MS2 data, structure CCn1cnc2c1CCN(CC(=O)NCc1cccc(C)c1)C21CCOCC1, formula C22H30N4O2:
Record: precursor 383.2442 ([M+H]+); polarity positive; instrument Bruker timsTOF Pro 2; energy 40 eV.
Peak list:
105.070  0.61 C8H9+; 120.082  0.06 C8H10N+; 163.124  1.00 C10H15N2+; 175.124  0.52 C11H15N2+; 187.124  0.18 C12H15N2+; 191.120  0.08 C11H15N2O+; 193.134  0.66 C11H17N2O+; 383.245  0.08 C22H31N4O2+
